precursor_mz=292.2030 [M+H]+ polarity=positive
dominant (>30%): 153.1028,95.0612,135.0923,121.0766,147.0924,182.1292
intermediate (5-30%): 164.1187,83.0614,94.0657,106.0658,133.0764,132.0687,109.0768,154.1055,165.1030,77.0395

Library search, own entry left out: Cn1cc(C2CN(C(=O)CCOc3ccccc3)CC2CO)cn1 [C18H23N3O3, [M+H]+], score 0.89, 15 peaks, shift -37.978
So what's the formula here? C16H25N3O2
Major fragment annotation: 153.1028 C8H13N2O+; 147.0924 C9H11N2+; 135.0923 C8H11N2+; 121.0766 C7H9N2+; 95.0612 C5H7N2+
Which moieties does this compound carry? amide; alcohol; pyrrolidine; pyrazole
Putative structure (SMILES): Cn1cc(C2CN(C(=O)CCC3CCC3)CC2CO)cn1
Which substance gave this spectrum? 3-cyclobutyl-1-[(3S,4R)-3-(hydroxymethyl)-4-(1-methyl-1H-pyrazol-4-yl)pyrrolidin-1-yl]propan-1-one
Instrument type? Bruker timsTOF Pro 2
Energy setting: 40 eV
Collision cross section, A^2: 176.7
